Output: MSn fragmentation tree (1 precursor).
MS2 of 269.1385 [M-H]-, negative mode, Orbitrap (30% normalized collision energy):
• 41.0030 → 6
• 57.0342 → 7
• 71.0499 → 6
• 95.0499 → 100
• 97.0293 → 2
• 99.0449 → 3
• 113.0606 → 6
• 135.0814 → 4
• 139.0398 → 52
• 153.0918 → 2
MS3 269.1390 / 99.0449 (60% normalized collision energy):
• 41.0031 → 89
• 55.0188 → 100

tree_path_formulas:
C14H21O5-, minus C9H14O3 gives C5H7O2-
So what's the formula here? C14H22O5. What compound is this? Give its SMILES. Cc1c(O)cc(CC(O)C(C)C(O)C(C)C)oc1=O.
